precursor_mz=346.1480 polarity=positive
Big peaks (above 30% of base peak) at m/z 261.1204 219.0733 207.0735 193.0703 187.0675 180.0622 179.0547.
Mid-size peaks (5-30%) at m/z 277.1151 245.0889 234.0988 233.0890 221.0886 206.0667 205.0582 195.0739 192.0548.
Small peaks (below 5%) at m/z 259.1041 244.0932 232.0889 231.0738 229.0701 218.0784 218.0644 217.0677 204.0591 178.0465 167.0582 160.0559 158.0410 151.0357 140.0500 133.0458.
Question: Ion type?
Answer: [M+H]+
Question: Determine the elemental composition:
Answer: C17H17F2N5O
Question: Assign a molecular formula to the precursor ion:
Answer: C17H18F2N5O+
Question: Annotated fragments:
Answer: 261.1204 C15H15F2N2+, 233.0890 C13H11F2N2+, 221.0886 C12H11F2N2+, 219.0733 C12H9F2N2+, 207.0735 C11H9F2N2+, 206.0667 C11H8F2N2+, 180.0622 C10H8F2N+, 179.0547 C10H7F2N+
Question: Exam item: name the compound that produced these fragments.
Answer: 1-(7,8-difluoro-2-methylquinolin-4-yl)-3-[(1H-1,2,3-triazol-1-yl)methyl]pyrrolidin-3-ol
Question: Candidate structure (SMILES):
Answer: Cc1cc(N2CCC(O)(Cn3ccnn3)C2)c2ccc(F)c(F)c2n1
Question: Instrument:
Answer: Bruker timsTOF Pro 2
Question: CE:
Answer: 60 eV
Question: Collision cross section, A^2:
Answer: 176.0
